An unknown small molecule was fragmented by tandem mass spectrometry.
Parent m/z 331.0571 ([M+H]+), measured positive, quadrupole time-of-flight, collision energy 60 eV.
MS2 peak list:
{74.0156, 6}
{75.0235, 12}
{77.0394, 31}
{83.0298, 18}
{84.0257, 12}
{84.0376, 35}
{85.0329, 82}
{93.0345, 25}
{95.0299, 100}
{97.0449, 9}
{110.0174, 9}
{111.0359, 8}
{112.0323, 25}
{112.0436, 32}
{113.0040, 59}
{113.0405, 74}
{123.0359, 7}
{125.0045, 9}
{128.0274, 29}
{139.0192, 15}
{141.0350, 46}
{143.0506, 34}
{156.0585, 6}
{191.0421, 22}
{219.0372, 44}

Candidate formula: C13H12F2N2O4S. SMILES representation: COc1cc(F)c(S(=O)(=O)Nc2ccc(F)cn2)cc1OC.
